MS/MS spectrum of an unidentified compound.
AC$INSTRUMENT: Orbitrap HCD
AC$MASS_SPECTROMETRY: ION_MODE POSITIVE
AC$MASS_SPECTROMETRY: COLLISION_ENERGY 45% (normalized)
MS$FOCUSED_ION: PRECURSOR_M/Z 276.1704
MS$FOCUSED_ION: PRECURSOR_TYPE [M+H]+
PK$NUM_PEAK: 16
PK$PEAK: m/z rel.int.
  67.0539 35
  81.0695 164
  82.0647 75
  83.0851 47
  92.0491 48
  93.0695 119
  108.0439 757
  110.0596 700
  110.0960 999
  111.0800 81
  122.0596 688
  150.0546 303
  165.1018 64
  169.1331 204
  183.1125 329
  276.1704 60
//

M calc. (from [M+H]+): 276.1704 - 1.0073 = 275.1631 Da
With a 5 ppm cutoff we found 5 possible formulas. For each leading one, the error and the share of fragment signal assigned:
C15H21N3O2 -0.9 ppm, 100%
C8H21N9S -3.4 ppm, 46%
C8H18FN9O +4.7 ppm, 82%
Assigning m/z 150.0546 as C8H8NO2+ works for C15H21N3O2; the same peak has no subformula in C8H18FN9O.
Assigned: C15H21N3O2; ppm error -0.9; rings + double bonds 7.
Interpreting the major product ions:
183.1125 C9H15N2O2+, loss of C6H7N
169.1331 C9H17N2O+, loss of C6H5NO
150.0546 C8H8NO2+, loss of C7H14N2
122.0596 C7H8NO+, loss of C8H14N2O
110.0960 C7H12N+, loss of C8H10N2O2
110.0596 C6H8NO+, loss of C9H14N2O
108.0439 C6H6NO+, loss of C9H16N2O
93.0695 C7H9+, loss of C8H13N3O2
81.0695 C6H9+, loss of C9H13N3O2
Each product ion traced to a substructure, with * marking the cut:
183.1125 *OCC(=O)NC12CCCC1NCC2
169.1331 *CC(=O)NC12CCCC1NCC2
150.0546 *C(=O)COCc1ccccn1
122.0596 *COCc1ccccn1
It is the C15H21N3O2 compound drawn as O=C(COCc1ccccn1)NC12CCCC1NCC2.
